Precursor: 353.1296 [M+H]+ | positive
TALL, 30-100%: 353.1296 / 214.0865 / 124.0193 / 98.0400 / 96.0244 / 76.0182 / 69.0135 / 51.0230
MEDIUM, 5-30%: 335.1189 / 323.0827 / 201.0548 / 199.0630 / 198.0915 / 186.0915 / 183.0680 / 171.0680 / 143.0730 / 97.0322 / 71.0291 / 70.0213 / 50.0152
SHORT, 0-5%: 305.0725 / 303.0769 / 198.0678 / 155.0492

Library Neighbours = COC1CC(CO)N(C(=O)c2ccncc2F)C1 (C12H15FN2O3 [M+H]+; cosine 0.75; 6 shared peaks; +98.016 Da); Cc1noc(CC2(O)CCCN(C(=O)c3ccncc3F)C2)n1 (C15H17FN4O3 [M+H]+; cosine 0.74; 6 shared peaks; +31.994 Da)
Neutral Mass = 352.1223
Formula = C20H17FN2O3
Precursor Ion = C20H18FN2O3+
Groups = amide, methoxy, benzene ring, pyridine, aryl fluoride
Name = Synta66
Smiles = COc1ccc(OC)c(-c2ccc(NC(=O)c3ccncc3F)cc2)c1
Instrument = Orbitrap ID-X, MSn scans merged into one pseudo-MS2
Collision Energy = NCE 20/40/45/60 merged
